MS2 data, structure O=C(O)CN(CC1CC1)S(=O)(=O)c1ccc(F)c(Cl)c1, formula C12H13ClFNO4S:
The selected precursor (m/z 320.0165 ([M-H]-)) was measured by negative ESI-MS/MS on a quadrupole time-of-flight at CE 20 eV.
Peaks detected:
DOMINANT, >30%: 192.953 [C6H3ClFO2S-]. INTERMEDIATE, 5-30%: 320.016 [C12H12ClFNO4S-],128.991 [C6H3ClF-],262.011 [C10H10ClFNO2S-].
Ion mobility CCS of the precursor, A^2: 166.8
